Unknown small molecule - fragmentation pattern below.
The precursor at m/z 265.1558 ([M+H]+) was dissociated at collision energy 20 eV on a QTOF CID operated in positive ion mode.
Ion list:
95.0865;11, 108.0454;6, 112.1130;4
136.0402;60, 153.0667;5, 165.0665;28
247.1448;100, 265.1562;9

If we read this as [M+H]+, the neutral should be 265.1558 - 1.0073 = 264.1485 Da.
Q: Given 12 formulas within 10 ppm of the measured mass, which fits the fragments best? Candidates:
C7H20N8OS +1.7 ppm, 97%
C14H20N2O3 +4.3 ppm, 100%
C12H17FN6 -5.1 ppm, 7%
C9H21ClN6O +7.5 ppm, 97%
C8H21N6O2P +8.2 ppm, 54%
Going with C14H20N2O3 here - most fragments fit it, +4.3 ppm off, RDBE 6.
Fragment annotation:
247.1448 C14H19N2O2+, loss of water (H2O)
165.0665 C8H9N2O2+, loss of C6H12O
153.0667 C7H9N2O2+, loss of C7H12O
136.0402 C7H6NO2+, loss of C7H15NO
112.1130 C7H14N+, loss of C7H7NO3
108.0454 C6H6NO+, loss of C8H15NO2
95.0865 C7H11+, loss of C7H10N2O3
Cleaved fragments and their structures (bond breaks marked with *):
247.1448 *CC1(CC)CCCN1C(=O)c1ncoc1C1CC1
165.0665 *CN(*)C(=O)c1ncoc1C1CC1
153.0667 *N(*)C(=O)c1ncoc1C1CC1
136.0402 *C(=O)c1ncoc1C1CC1
What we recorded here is [1-(5-cyclopropyl-1,3-oxazole-4-carbonyl)-2-ethylpyrrolidin-2-yl]methanol, with formula C14H20N2O3 and SMILES CCC1(CO)CCCN1C(=O)c1ncoc1C1CC1.
